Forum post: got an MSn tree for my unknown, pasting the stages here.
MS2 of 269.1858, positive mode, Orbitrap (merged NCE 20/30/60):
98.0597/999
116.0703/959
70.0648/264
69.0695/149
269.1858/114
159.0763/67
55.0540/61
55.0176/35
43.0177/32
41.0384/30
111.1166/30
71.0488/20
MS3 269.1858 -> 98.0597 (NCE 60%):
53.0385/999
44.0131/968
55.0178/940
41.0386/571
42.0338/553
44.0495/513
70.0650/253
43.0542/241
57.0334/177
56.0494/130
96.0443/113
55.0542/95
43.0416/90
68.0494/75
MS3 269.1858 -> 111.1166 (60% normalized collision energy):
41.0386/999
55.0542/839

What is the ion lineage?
C14H25N2O3+ -(C9H17NO2)-> C5H8NO+
C14H25N2O3+ -(C6H10N2O3)-> C8H15+
Adduct	[M+H]+
Formula	C14H24N2O3
Smiles	C1(C(=O)O)CC(NC(=O)NC(C)C2CCCCC2)C1
